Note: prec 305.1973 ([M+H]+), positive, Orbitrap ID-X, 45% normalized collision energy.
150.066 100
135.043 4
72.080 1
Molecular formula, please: C16H24N4O2. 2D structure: CNc1ccc(NC(=O)C(=O)NC2CCCC(C)C2C)cn1.
